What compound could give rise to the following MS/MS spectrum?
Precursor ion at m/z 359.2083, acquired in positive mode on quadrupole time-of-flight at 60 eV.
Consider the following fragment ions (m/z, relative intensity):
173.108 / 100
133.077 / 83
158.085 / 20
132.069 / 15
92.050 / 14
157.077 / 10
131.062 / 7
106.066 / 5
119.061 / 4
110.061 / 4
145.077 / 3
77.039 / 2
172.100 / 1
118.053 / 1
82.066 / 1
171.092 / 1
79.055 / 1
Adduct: [M+H]+
Neutral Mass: 358.2005
Fragments: 173.108 C11H13N2+, 158.085 C10H10N2+, 157.077 C10H9N2+, 133.077 C8H9N2+, 132.069 C8H8N2+, 131.062 C8H7N2+, 106.066 C7H8N+, 92.050 C6H6N+
Formula: C19H26N4O3
Rdbe: 9
Groups: amide; lactam; methoxy; benzene ring; imidazole
Smiles: COCCN1CC(C(=O)NC(C)(C)c2nc3ccccc3n2C)CC1=O
